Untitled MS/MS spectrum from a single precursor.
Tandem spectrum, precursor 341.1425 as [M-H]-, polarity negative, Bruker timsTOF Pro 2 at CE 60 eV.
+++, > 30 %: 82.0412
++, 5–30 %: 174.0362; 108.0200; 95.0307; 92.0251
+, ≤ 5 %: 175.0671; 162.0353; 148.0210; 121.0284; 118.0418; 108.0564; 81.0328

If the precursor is [M-H]-, then M = 341.1425 + 1.0073 = 342.1498 Da.
Formula: C18H19FN4O2, +1.7 ppm, RDBE 11 (one of 55 candidates at 10 ppm).
Interpretation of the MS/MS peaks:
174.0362 C10H5FNO-, loss of C8H13N3O
108.0200 C4H2N3O-, loss of C14H16FNO
95.0307 C6H4F-, loss of C12H14N4O2
92.0251 C4H2N3-, loss of C14H16FNO2
82.0412 C3H4N3-, loss of C15H14FNO2
Matched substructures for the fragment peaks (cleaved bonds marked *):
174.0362 *Cc1coc(-c2ccc(F)cc2)n1
108.0200 *C(=O)Nc1ccnn1*
95.0307 *c1ccc(F)cc1
82.0412 *Nc1ccnn1*
Best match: C(C)(CC)n1nccc1NC(=O)Cc1coc(-c2ccc(F)cc2)n1 [C18H19FN4O2]
